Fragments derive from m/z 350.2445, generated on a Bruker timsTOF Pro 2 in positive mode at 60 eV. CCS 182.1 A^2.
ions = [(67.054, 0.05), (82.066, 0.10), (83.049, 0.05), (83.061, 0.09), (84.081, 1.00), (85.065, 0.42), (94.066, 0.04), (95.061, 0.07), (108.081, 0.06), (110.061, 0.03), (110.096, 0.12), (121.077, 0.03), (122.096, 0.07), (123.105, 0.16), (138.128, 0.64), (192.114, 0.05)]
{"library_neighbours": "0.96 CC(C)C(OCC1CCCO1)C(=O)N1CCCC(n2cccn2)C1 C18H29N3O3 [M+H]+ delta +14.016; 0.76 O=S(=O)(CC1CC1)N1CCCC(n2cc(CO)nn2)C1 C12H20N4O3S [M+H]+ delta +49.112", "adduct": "[M+H]+", "candidate_formulas": "C16H32FN3O4 (-1.3 ppm), C19H31N3O3 (+2.0 ppm), C17H36NO4P (-2.8 ppm), C18H36ClNO3 (-3.3 ppm), C14H32ClN7O (+4.4 ppm); 17 CHNOPSFCl formulas within 10 ppm", "formula": "C19H31N3O3", "fragments": "138.128 C9H16N+, 123.105 C8H13N+, 122.096 C8H12N+, 110.096 C7H12N+, 85.065 C5H9O+, 84.081 C5H10N+, 83.061 C4H7N2+, 82.066 C5H8N+", "diagnostic_ions": "84.081 = tetrahydropyridinium (piperidine type)", "groups": "amide; piperidine; pyrazole", "smiles": "Cc1cnn(C2CCCN(C(=O)C(OCC3CCCO3)C(C)C)C2)c1", "name": "3-methyl-1-[3-(4-methyl-1H-pyrazol-1-yl)piperidin-1-yl]-2-[(oxolan-2-yl)methoxy]butan-1-one"}
